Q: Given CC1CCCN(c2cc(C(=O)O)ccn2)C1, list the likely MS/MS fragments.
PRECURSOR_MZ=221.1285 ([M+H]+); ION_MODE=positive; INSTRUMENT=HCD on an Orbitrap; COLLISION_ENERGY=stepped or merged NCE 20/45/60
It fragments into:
221.128, int 100; 219.113, int 7; 151.050, int 28; 139.050, int 5; 55.054, int 23
